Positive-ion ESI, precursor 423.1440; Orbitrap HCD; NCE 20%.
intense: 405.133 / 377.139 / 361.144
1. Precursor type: [M+H-H2O]+
2. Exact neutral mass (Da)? 440.1471
3. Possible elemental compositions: C24H24O8 (+0.4 ppm), C21H24F3N2O3P (-0.9 ppm), C16H28N2O10S (+1.9 ppm), C25H20N4O4 (-2.7 ppm), C14H31ClFN2O8P (-4.0 ppm); 129 CHNOPSFCl formulas within 5 ppm
4. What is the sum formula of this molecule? C24H24O8
5. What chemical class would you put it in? Depsides and depsidones
6. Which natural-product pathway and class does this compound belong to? Polyketides; Aromatic polyketides
7. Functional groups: carboxylic acid; lactone; phenol; alcohol; methoxy; benzene ring
8. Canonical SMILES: CC=C(C)c1cc(OC)c(C)c2c1Oc1c(CO)c(O)cc(C(C)=CC(=O)O)c1C(=O)O2
9. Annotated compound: Auranticin A
